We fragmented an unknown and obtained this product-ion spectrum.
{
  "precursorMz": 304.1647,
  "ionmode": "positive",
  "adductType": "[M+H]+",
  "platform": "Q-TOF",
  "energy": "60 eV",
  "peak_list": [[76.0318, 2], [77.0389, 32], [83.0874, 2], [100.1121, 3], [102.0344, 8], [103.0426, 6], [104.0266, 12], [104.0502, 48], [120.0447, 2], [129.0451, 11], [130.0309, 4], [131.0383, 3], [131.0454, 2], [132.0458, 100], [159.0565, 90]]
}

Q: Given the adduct [M+H]+, what is the neutral mass? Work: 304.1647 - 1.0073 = 303.1574 Da.
Mass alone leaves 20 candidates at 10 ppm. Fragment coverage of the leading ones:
C9H18FN9O2 +2.2 ppm, 36%
C16H21N3O3 -2.9 ppm, 100%
C12H17N9O +6.0 ppm, 99%
C14H26NO4P -8.3 ppm, 43%
Highest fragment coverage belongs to C16H21N3O3, which deviates by -2.9 ppm and has RDBE 8.
Annotated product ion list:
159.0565 C9H7N2O+, loss of C7H15NO2
130.0309 C8H4NO+, loss of C8H18N2O2
129.0451 C8H5N2+, loss of C8H17NO3
77.0389 C6H5+, loss of C10H17N3O3; phenyl
It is N-(3-hydroxy-2,3-dimethylbutan-2-yl)-2-(1-oxo-1,2-dihydrophthalazin-2-yl)acetamide, C16H21N3O3; SMILES string CC(C)(O)C(C)(C)NC(=O)Cn1ncc2ccccc2c1=O.
